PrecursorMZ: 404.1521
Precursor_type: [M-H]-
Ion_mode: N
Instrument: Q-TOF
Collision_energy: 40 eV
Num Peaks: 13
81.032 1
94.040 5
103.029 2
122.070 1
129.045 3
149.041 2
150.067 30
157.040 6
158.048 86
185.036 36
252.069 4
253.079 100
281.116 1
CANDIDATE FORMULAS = C14H30ClFN3O5P (-0.5 ppm), C22H20FN5O2 (-1.8 ppm), C24H24ClN3O (-3.5 ppm), C10H23F3N9O3P (-4.9 ppm), C14H25ClFN9S (-8.0 ppm); 118 CHNOPSFCl formulas within 10 ppm
FORMULA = C22H20FN5O2
SMILES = O=C(CCCCc1c[nH]nn1)Nc1ccc(Oc2ccc(F)cc2)c2ccncc12
NAME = N-[5-(4-fluorophenoxy)isoquinolin-8-yl]-5-(1H-1,2,3-triazol-4-yl)pentanamide
